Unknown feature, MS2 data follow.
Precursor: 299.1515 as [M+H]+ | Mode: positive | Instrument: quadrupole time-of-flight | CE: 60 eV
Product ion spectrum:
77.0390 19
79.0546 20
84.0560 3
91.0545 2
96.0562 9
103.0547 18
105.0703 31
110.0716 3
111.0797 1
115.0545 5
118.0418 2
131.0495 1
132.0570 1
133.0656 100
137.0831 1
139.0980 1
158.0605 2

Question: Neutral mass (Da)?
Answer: 298.1430
Question: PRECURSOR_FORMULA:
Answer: C16H19N4O2+
Question: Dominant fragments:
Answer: 133.0656 C9H9O+, 105.0703 C8H9+, 103.0547 C8H7+, 79.0546 C6H7+, 77.0390 C6H5+
Question: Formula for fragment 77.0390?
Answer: C6H5+
Question: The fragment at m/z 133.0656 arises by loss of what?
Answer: C7H10N4O
Question: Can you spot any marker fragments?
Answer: 77.0390 = phenyl
Question: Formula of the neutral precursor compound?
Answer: C16H18N4O2
Question: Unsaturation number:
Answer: 10
Question: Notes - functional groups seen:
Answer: amide; benzene ring
Question: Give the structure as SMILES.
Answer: Cc1nnc2n1CCN(C(=O)Cc1ccc3c(c1)CCO3)C2
